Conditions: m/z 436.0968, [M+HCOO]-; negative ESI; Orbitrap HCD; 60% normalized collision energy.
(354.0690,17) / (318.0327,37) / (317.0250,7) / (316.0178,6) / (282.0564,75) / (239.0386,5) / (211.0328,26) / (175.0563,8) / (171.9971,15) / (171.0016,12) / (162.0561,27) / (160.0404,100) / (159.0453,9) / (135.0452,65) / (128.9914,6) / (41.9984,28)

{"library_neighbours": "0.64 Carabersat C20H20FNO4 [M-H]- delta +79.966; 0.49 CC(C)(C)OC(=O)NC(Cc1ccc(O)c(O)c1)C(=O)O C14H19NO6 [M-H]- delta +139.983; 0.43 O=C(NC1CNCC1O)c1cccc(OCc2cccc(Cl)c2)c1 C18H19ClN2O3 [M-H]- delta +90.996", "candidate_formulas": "C20H19ClFNO4 (-0.2 ppm), C11H23FN3O7PS (+1.9 ppm), C16H17F4N3O2S (+2.1 ppm), C11H26N3O6PS2 (-3.8 ppm); 77 CHNOPSFCl formulas within 5 ppm", "formula": "C20H19ClFNO4", "precursor_ion": "C21H20ClFNO6-", "diagnostic_ions": "41.9984 = cyanate", "smiles": "CC(=O)c1ccc2c(c1)C(NC(=O)c1ccc(F)c(Cl)c1)C(O)C(C)(C)O2", "name": "Tonabersat"}
